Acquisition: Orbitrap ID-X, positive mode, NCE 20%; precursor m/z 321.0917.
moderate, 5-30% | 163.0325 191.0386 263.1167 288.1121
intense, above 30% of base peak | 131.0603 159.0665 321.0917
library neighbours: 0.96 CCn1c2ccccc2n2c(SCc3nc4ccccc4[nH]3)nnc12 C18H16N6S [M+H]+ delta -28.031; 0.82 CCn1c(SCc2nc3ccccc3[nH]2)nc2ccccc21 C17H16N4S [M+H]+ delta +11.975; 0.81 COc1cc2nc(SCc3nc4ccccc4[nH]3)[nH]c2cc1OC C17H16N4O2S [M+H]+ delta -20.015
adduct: [M+H]+
candidate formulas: C16H12N6S (0.0 ppm), C9H22Cl2N4O2S (+1.2 ppm), C10H19F3N2O2S2 (+1.3 ppm); 41 CHNOPSFCl formulas within 5 ppm
formula: C16H12N6S
rdbe: 14
smiles: c1ccc2[nH]c(CSc3n[nH]c4nc5ccccc5n34)nc2c1
name: 3-[(1H-benzimidazol-2-ylmethyl)sulfanyl]-9H-[1,2,4]triazolo[4,3-a]benzimidazole
